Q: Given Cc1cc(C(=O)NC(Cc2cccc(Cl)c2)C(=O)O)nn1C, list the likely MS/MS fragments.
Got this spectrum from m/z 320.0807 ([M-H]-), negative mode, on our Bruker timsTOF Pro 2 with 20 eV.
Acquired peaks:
125.0164 345 C7H6Cl-
137.0161 53 C8H6Cl-
138.0677 88 C6H8N3O-
181.0064 534 C9H6ClO2-
276.0916 162 C14H15ClN3O-
320.0815 999 C15H15ClN3O3-
